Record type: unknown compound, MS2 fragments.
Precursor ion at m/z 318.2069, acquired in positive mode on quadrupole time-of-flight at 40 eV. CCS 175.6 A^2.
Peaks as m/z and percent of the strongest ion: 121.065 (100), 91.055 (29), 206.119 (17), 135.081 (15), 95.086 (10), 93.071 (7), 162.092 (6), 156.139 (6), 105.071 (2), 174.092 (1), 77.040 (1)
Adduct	[M+H]+
Formula	C19H27NO3
Smiles	COc1ccccc1CCC(=O)N1CCOCC12CCCCC2
